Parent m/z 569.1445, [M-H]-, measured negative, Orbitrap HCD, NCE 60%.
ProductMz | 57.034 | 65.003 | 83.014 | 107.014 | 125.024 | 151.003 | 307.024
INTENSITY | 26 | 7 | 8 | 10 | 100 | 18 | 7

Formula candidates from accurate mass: C32H26O10 (-1.4 ppm), C22H28Cl2N8O6 (+1.6 ppm), C19H29F6N4O5PS (+3.0 ppm); 381 CHNOPSFCl formulas within 5 ppm. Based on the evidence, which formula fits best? C32H26O10. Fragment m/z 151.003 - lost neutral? C25H22O6. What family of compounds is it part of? Flavonoids / Biflavonoids and polyflavonoids. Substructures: ketone, phenol, methoxy, benzene ring. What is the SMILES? COc1ccc(C2Oc3cc(O)cc(O)c3C(=O)C2C2C(=O)c3c(O)cc(O)cc3OC2c2ccc(OC)cc2)cc1. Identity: (-)-CHAMAEJASMENIN B. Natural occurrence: Stellera chamaejasme, Wikstroemia sikokiana, Wikstroemia indica.
